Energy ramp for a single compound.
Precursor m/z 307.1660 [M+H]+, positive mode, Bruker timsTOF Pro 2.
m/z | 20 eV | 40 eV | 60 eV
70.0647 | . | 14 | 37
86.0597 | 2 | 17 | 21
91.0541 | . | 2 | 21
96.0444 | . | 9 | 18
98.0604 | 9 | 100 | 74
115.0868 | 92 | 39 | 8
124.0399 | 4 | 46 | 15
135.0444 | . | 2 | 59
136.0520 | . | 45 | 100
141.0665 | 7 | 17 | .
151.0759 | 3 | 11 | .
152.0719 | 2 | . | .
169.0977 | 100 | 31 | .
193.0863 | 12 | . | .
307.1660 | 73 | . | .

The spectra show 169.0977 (C8H13N2O2+) as the strongest signal at low energy, with 136.0520 (C8H8O2+) taking its place at high energy.
- Major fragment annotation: 193.0863 C11H13O3+; 169.0977 C8H13N2O2+; 151.0759 C9H11O2+; 141.0665 C6H9N2O2+; 136.0520 C8H8O2+; 135.0444 C8H7O2+; 124.0399 C6H6NO2+; 115.0868 C5H11N2O+
- Chemical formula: C16H22N2O4
- Assigned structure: O=C(CCOc1ccc(C)cc1OC)N1CCC(C(N)=O)C1
